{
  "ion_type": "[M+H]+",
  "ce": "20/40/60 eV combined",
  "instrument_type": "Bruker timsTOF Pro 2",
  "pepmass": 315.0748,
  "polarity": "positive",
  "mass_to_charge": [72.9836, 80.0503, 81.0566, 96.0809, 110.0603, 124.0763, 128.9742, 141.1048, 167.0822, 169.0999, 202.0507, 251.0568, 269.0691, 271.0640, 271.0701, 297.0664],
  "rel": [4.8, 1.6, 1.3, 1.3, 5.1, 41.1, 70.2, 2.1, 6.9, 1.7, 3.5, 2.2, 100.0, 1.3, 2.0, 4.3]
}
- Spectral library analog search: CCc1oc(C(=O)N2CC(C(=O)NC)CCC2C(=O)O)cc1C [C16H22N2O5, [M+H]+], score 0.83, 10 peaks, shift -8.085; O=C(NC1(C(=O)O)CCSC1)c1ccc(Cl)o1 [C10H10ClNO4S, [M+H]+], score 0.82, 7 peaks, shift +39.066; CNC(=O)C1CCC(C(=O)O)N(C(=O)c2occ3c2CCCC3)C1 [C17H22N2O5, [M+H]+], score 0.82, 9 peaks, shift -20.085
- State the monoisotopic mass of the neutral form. 314.0669
- Formulas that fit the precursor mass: C13H15ClN2O5 (+1.8 ppm), C20H8F2N2 (+6.3 ppm), C13H16FN2O2PS (+6.7 ppm), C12H12F2N4O2S (+8.3 ppm); 71 CHNOPSFCl formulas within 10 ppm
- State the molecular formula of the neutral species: C13H15ClN2O5
- The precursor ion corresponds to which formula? C13H16ClN2O5+
- Which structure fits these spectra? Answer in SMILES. CNC(=O)C1CCC(C(=O)O)N(C(=O)c2ccc(Cl)o2)C1
